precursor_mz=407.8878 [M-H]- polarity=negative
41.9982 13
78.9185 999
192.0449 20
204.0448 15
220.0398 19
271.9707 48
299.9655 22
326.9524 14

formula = C15H9Br2NO3
fragments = 271.9707 C13H7BrNO-, 78.9185 Br-
smiles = O=C1Nc2ccc(Br)cc2C1=Cc1cc(O)c(O)c(Br)c1
name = LC3-mHTT-IN-AN1
instrument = Orbitrap ID-X
collision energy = NCE 60%
